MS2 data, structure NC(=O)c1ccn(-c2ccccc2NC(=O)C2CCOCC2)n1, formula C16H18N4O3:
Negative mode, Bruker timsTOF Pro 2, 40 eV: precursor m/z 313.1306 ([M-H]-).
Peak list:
MAJOR	117.0467, 131.0617
MODERATE	110.0367, 156.0558, 158.0718, 201.1027
MINOR	130.0535, 152.0703
CCS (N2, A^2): 177.7
